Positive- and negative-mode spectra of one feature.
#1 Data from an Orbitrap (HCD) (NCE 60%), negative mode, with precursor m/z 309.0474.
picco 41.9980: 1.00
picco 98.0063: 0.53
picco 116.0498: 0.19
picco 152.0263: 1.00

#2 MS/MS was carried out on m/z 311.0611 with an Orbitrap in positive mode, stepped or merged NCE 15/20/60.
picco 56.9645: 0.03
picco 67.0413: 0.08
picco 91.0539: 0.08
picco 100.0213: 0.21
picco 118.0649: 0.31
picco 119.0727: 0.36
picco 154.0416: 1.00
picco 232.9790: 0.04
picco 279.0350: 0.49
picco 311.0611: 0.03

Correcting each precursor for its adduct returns 310.0547 from 309.0474 as [M-H]-, 310.0538 from 311.0611 as [M+H]+.
- Formula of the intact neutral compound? C14H15ClN2O2S
- Identify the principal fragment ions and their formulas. from the [M+H]+ precursor, 279.0350 C13H12ClN2OS+; 154.0416 C8H9ClN+; 119.0727 C8H9N+; 118.0649 C8H8N+; 100.0213 C4H6NS+
- Structure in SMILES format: COC(CNC(=O)Nc1cccs1)c1ccccc1Cl
